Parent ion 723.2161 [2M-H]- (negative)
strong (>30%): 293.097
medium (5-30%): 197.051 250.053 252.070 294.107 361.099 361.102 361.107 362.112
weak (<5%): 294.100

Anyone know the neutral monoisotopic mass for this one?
362.1112
Formula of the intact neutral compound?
C15H20F2N2O4S
MS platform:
Bruker timsTOF Pro 2
Energy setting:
60 eV
Collision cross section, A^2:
245.6
